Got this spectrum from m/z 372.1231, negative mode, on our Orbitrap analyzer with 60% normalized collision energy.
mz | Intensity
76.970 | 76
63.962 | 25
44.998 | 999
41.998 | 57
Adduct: [M+HCOO]-
Formula: C14H21N3O4S
